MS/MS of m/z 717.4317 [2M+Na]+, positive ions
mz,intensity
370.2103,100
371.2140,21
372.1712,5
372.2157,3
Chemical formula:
C19H29N3O3
Assigned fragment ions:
370.2103 C19H29N3NaO3+
Instrument:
Bruker timsTOF Pro 2
Which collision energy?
20 eV
Collision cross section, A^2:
265.2
